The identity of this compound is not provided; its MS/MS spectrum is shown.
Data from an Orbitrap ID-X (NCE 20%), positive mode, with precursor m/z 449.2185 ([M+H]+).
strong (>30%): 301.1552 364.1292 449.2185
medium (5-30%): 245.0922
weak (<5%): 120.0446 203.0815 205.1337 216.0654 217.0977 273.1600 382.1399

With [M+H]+ as the ion type, we get M = 449.2185 - 1.0073 = 448.2112.
Only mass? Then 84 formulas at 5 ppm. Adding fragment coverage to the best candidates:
C25H28N4O4 +0.4 ppm, 98%
C23H30F2N4OS +0.9 ppm, 95%
C13H28F4N10OS +1.7 ppm, 95%
C20H29ClN8O2 +2.3 ppm, 97%
The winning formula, C25H28N4O4, shows a +0.4 ppm deviation and RDBE 14.
Fragments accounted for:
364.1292 C20H18N3O4+, loss of piperidine (C5H11N)
245.0922 C13H13N2O3+, loss of C12H16N2O
216.0654 C12H10NO3+, loss of C13H19N3O
205.1337 C12H17N2O+, loss of C13H12N2O3
This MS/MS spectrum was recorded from COc1ccccc1-c1noc(CCCC(=O)Nc2ccc(C(=O)N3CCCCC3)cc2)n1, which has the formula C25H28N4O4.
